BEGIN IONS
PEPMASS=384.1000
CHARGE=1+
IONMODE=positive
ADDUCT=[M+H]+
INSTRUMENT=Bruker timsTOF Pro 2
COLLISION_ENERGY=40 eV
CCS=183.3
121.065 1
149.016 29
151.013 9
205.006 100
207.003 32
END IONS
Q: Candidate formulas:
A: C21H18ClNO4 (+0.8 ppm), C10H16F2N7O5P (+2.3 ppm), C24H14FNO3 (-8.0 ppm), C16H16ClF2N5O2 (-8.7 ppm); 152 CHNOPSFCl formulas within 10 ppm
Q: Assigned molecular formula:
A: C21H18ClNO4
Q: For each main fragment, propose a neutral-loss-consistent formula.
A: 205.006 C11H6ClO2+, 149.016 C9H6Cl+
Q: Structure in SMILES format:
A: COC(=O)C(Cc1ccccc1)NC(=O)c1ccc(-c2ccccc2Cl)o1
